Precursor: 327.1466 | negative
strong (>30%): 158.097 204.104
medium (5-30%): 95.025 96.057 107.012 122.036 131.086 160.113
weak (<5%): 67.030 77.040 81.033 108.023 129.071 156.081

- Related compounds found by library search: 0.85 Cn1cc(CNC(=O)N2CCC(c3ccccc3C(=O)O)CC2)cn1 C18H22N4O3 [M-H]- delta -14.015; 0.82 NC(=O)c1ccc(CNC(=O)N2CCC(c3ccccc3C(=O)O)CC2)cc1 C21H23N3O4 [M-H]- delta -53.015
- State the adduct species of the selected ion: [M-H]-
- Neutral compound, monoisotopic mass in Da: 328.1535
- Which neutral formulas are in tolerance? C17H20N4O3 (+1.0 ppm), C13H24F3N2O2P (+3.4 ppm), C15H27F3S2 (+9.9 ppm); 45 CHNOPSFCl formulas within 10 ppm
- Which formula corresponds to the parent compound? C17H20N4O3
- Which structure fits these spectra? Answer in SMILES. Cn1cc(NC(=O)N2CCC(c3ccccc3C(=O)O)CC2)cn1
- Which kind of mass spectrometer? Bruker timsTOF Pro 2
- CE: 40 eV
- Collision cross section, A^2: 173.5
